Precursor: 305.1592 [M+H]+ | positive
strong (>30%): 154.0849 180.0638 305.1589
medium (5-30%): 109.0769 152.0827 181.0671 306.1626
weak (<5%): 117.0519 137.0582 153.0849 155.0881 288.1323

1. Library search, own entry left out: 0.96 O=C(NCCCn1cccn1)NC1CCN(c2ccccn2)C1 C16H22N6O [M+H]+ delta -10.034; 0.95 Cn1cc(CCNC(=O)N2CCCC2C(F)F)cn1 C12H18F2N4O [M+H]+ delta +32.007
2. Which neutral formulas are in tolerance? C10H20F4N4O2 (-1.0 ppm), C13H19F3N4O (+2.7 ppm), C13H22F2N4S (-4.6 ppm), C18H24O2S (+7.3 ppm), C12H21FN4O4 (-9.1 ppm); 22 CHNOPSFCl formulas within 10 ppm
3. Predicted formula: C13H19F3N4O
4. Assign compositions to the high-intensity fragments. 180.0638 C7H9F3NO+; 154.0849 C6H11F3N+; 152.0827 C7H10N3O+; 137.0582 C6H8F3+; 117.0519 C6H7F2+
5. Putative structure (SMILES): c1c(CCNC(=O)N2CCCC(C(F)(F)F)C2)cnn1C
6. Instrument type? Bruker timsTOF Pro 2
7. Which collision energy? 20 eV
8. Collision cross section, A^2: 160.6
